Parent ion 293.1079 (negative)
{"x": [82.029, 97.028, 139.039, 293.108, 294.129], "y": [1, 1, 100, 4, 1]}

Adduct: [M-H]-
Neutral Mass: 294.1150
Formula: C13H18N4O2S
Groups: urea, thiazole
Smiles: c1(C)nc(C(C)(C)NC(=O)Nc2cc(C)on2)sc1C
Instrument: Bruker timsTOF Pro 2
Collision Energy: 20 eV
Ccs: 176.1
